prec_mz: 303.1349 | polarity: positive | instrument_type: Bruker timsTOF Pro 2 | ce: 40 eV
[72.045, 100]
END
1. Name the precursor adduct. [M+H]+
2. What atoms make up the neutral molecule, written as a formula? C16H18N2O4
3. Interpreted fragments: 72.045 C3H6NO+
4. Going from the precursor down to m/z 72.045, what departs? C13H13NO3
5. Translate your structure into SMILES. CN(C)C(=O)Oc1ccc2cccc(OC(=O)N(C)C)c2c1
